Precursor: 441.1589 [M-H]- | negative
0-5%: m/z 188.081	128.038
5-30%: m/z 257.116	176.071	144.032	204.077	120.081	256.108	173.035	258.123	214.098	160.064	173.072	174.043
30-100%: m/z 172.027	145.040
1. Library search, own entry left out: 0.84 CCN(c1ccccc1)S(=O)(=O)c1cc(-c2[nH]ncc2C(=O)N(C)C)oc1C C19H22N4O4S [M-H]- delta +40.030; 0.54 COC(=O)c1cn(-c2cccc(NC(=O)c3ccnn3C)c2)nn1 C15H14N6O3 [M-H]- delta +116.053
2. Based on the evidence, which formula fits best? C22H26N4O4S
3. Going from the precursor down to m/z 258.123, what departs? C8H9NO2S
4. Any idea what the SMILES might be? Cc1ccc(N(C)S(=O)(=O)c2cc(-c3[nH]ncc3C(=O)N3CCCCC3)oc2C)cc1
5. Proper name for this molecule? N,2-DIMETHYL-N-(4-METHYLPHENYL)-5-[4-(PIPERIDINE-1-CARBONYL)-1H-PYRAZOL-5-YL]FURAN-3-SULFONAMIDE
6. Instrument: Orbitrap ID-X
7. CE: NCE 60%
